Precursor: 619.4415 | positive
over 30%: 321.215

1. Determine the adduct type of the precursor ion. [2M+Na]+
2. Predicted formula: C16H30N2O3
3. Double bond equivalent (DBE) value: 3
4. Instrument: Bruker timsTOF Pro 2
5. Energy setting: 40 eV
6. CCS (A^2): 254.7
